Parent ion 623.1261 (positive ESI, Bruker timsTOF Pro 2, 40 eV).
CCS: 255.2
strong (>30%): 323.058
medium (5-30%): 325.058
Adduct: [2M+Na]+
Formula: C14H12N4O2S
Rdbe: 11
